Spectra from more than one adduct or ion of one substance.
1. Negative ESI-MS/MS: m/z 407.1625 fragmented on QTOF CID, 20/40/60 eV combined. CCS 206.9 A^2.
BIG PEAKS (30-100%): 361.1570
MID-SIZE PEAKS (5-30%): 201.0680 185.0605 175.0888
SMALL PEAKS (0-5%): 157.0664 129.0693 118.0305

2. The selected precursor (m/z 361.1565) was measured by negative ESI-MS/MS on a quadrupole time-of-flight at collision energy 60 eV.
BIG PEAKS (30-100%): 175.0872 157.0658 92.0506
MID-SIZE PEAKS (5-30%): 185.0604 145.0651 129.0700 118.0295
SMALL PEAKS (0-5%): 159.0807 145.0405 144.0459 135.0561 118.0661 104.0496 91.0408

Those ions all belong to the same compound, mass 362.1643 from 407.1625 as [M+HCOO]-; 362.1638 from 361.1565 as [M-H]-.
Elemental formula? C22H22N2O3
MS2 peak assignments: from the [M+HCOO]- precursor, 361.1570 C22H21N2O3-, 201.0680 C11H9N2O2-, 185.0605 C12H9O2-, 175.0888 C10H11N2O-, 118.0305 C7H4NO-
Propose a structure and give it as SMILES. Cc1ccc2c(CC(=O)Nc3cccc(C(=O)NC4CC4)c3)coc2c1C
